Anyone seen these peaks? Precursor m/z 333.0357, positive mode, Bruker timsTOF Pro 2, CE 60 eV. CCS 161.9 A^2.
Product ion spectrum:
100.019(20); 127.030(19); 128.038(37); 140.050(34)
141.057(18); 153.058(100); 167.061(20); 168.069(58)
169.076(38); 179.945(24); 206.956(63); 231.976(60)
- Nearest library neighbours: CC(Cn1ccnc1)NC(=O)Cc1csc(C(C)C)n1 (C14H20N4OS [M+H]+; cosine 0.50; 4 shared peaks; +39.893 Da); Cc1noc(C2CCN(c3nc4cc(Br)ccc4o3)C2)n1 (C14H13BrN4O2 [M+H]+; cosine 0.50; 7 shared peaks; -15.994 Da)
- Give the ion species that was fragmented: [M+H]+
- Empirical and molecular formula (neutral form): C14H13BrN4O
- What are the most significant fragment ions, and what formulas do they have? 231.976 C11H7BrN+; 206.956 C8H4BrN2+; 153.058 C11H7N+
- Structure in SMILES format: c1(Br)cccc(N2CCC(c3nc(C)no3)C2)c1C#N
